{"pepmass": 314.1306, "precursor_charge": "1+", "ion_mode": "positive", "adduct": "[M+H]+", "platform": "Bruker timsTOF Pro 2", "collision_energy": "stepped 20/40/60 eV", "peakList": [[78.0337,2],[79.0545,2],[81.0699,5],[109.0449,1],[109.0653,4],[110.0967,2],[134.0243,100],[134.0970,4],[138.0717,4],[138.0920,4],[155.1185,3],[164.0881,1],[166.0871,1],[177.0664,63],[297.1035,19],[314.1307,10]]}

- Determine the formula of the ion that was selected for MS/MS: C17H17FN3O2+
- Determine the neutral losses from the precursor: H3N (ammonia) to 297.1035
- Which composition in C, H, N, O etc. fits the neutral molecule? C17H16FN3O2
- Number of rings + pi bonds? 11
- Which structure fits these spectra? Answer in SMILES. Cc1oc(C#N)cc1C(=O)N1CCNC(c2cccc(F)c2)C1
